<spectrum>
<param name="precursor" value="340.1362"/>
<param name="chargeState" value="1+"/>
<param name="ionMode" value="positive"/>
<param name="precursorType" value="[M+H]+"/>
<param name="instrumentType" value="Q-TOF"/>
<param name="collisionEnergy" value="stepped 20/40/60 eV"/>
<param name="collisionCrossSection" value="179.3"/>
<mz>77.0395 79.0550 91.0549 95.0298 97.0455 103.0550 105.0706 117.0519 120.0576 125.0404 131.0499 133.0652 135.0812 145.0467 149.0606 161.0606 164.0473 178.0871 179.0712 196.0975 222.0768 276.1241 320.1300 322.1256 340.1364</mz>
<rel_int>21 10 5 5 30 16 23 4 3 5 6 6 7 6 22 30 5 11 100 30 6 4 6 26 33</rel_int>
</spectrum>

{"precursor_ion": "C17H20F2NO4+", "formula": "C17H19F2NO4", "smiles": "COc1cc(C(=O)O)ccc1CCNC(=O)C1CC2(C1)CC2(F)F"}
